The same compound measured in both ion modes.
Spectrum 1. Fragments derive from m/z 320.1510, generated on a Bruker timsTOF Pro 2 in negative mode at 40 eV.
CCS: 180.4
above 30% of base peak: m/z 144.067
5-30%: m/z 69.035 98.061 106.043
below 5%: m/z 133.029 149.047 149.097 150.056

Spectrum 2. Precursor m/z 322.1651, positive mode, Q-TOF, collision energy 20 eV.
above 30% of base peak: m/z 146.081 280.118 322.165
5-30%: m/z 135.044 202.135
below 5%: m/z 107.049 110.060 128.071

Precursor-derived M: 321.1583 from 320.1510 as [M-H]-; 321.1578 from 322.1651 as [M+H]+.
Question: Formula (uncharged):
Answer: C17H23NO5
Question: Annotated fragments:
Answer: from the [M+H]+ precursor, 280.118 C14H18NO5+, 146.081 C6H12NO3+, 135.044 C8H7O2+
Question: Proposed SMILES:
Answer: CC(C)Oc1ccccc1CC(=O)N1CCC(O)(C(=O)O)CC1
